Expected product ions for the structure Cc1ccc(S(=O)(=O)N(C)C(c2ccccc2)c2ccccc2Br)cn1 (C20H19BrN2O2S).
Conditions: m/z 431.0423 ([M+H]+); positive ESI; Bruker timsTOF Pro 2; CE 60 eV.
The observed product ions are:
166.0777=100% = C13H10+
165.0704=93% = C13H9+
93.0579=48% = C6H7N+
185.0380=11% = C7H9N2O2S+
121.0765=10%
194.0974=5% = C14H12N+
158.0274=5% = C6H8NO2S+
274.0241=3% = C14H13BrN+
195.9754=3% = C8H7BrN+
